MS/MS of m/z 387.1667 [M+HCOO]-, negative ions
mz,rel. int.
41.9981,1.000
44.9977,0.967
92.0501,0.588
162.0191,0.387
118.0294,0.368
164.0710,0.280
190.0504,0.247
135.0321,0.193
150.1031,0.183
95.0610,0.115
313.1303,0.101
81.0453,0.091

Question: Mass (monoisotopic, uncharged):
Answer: 342.1692
Question: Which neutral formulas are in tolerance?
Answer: C10H26N6O5S (-0.1 ppm), C13H22F4N4O2 (+1.8 ppm), C13H31ClN4S2 (+1.8 ppm), C18H22N4O3 (-2.0 ppm); 26 CHNOPSFCl formulas within 5 ppm
Question: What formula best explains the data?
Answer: C18H22N4O3
Question: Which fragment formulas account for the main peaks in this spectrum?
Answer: 162.0191 C8H4NO3-, 118.0294 C7H4NO-, 92.0501 C6H6N-, 44.9977 CHO2-, 41.9981 CNO-
Question: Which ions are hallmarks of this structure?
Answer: 41.9981 = cyanate
Question: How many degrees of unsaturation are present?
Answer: 10
Question: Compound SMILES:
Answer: c1nn(C)cc1C1CCN(C(=O)Nc2ccc(C(=O)OCC)cc2)C1
Question: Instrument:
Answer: Orbitrap ID-X
Question: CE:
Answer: 60% (normalized)
